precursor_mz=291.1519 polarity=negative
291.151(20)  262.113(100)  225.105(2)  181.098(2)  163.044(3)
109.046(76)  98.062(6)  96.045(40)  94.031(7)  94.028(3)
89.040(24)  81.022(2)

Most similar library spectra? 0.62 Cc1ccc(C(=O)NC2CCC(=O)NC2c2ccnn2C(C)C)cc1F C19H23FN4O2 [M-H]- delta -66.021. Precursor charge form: [M-H]-. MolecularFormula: C16H21FN2O2. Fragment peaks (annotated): 262.113 C14H15FN2O2-; 109.046 C7H6F-; 96.045 C5H6NO-. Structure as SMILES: CCC(NC(=O)C1CCCC(=O)N1)c1ccc(C)c(F)c1. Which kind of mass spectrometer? Bruker timsTOF Pro 2. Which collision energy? 40 eV. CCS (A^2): 174.9.
